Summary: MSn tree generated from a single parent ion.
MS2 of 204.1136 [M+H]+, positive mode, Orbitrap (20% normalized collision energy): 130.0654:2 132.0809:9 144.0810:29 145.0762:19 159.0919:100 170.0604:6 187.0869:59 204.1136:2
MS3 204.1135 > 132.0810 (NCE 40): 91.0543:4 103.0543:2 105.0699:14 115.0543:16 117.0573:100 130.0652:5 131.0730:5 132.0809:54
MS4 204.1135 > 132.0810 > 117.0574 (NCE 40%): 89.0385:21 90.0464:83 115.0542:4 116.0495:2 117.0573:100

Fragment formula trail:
C11H14N3O+ -(C2H4N2O)-> C9H10N+ -(CH3)-> C8H7N+
Formula: C11H13N3O
Class: Indoles and derivatives / Tryptamines and derivatives
Smiles: NC(=O)C(N)Cc1c[nH]c2ccccc12
Name: L-Tryptophanamide
